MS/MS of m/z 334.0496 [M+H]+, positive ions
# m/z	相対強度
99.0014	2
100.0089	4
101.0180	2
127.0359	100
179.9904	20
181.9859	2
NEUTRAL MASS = 333.0417
FORMULA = C12H13F2N3O2S2
FRAGMENTS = 100.0089 C3H4N2S+
GROUPS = sulfonamide; benzene ring; thiazole; aryl fluoride
SMILES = CCC(Nc1ncc(S(N)(=O)=O)s1)c1cc(F)ccc1F
INSTRUMENT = Bruker timsTOF Pro 2
COLLISION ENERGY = 40 eV
CCS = 174.2
